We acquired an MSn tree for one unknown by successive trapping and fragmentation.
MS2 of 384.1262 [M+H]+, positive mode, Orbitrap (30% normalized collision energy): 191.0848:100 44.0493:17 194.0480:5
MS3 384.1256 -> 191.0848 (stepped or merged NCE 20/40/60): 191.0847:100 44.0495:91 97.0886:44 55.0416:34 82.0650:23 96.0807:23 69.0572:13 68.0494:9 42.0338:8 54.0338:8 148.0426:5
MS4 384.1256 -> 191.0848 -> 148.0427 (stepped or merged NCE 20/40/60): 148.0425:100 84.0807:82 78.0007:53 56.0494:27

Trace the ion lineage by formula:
C16H23ClN5O2S+ -(C9H8ClN3)-> C7H15N2O2S+ -(C2H5N)-> C5H10NO2S+
Give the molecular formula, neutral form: C16H22ClN5O2S. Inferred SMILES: CNS(=O)(=O)C1CCN(Cc2nnc(-c3ccc(Cl)cc3)n2C)CC1.
